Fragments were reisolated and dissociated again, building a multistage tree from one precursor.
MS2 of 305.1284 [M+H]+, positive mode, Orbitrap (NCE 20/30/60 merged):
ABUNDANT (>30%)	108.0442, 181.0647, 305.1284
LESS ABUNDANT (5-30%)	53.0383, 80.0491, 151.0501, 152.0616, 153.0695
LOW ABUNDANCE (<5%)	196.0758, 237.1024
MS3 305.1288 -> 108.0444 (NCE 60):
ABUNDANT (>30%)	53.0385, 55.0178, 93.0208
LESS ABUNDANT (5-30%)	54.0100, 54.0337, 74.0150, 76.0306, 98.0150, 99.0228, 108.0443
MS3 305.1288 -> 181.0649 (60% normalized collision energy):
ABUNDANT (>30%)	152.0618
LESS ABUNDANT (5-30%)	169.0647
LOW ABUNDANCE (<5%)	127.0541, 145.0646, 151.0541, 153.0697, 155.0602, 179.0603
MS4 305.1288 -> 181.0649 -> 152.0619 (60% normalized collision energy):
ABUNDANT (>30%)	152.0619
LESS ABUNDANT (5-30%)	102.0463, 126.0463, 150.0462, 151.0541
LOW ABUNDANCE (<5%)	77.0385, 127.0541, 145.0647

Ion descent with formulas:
C19H17N2O2+ -(C13H11NO)-> C6H6NO+
C19H17N2O2+ -(C6H8N2O)-> C13H9O+ -(CHO)-> C12H8+
- Formula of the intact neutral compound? C19H16N2O2
- Identify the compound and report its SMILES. CC(=NNC(=O)c1ccc(-c2ccccc2)cc1)c1ccco1
